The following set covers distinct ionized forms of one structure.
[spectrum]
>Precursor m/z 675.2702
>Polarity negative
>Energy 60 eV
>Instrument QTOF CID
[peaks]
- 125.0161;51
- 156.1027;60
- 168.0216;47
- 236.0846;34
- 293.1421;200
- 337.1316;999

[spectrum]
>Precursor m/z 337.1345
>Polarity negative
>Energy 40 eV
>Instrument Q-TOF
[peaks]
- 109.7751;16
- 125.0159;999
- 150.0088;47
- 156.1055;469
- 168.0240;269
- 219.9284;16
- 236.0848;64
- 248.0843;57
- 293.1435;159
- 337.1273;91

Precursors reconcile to 338.1387 from 675.2702 as [2M-H]-; 338.1418 from 337.1345 as [M-H]-.
1. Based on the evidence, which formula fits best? C17H23ClN2O3
2. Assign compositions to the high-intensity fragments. from the [2M-H]- precursor, 337.1316 C17H22ClN2O3-, 293.1421 C16H22ClN2O-, 168.0216 C8H7ClNO-, 156.1027 C8H14NO2-, 125.0161 C7H6Cl-
3. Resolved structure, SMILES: CCN(CC(=O)O)C1CCN(C(=O)c2ccc(Cl)c(C)c2)CC1
